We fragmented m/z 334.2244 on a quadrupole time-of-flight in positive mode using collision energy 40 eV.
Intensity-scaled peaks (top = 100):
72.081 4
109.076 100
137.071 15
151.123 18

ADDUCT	[M+H]+
FORMULA	C17H27N5O2
SMILES	Cc1noc(C(NC(=O)Cc2c(C)nn(C(C)C)c2C)C(C)C)n1
NAME	2-[3,5-dimethyl-1-(propan-2-yl)-1H-pyrazol-4-yl]-N-[2-methyl-1-(3-methyl-1,2,4-oxadiazol-5-yl)propyl]acetamide
